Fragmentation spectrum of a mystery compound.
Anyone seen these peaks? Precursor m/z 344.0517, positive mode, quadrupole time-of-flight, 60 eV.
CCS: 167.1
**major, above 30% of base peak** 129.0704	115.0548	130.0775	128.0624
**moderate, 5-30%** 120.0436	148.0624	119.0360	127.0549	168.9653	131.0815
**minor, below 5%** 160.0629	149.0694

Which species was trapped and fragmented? [M+H]+. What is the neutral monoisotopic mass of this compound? 343.0433. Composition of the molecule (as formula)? C15H14BrN5. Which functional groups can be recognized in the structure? aniline nitrogen; benzene ring; pyrrolidine; pyrazole; pyrimidine; aryl bromide. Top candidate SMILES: c12ncnc(N3CCCC3c3ccccc3Br)c1cn[nH]2.
